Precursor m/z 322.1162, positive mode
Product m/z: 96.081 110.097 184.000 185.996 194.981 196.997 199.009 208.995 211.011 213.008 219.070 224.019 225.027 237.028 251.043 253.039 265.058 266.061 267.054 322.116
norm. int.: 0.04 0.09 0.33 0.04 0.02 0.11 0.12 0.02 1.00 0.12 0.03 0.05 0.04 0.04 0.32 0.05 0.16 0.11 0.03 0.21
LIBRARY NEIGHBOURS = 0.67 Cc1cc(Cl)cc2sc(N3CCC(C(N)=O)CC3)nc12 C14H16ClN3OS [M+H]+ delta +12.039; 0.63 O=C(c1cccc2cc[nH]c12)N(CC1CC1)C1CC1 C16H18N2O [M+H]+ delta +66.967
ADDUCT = [M+H]+
NEUTRAL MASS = 321.1082
FORMULA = C14H19N5S2
FRAGMENTS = 265.058 C11H13N4S2+, 251.043 C10H11N4S2+, 237.028 C9H9N4S2+, 224.019 C8H8N4S2+, 211.011 C7H7N4S2+, 199.009 C6H7N4S2+, 184.000 C6H6N3S2+, 110.097 C7H12N+
SMILES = CSc1nc2ncnc(N3CCC(NC4CC4)CC3)c2s1
INSTRUMENT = Bruker timsTOF Pro 2
COLLISION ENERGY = 40 eV
CCS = 175.0
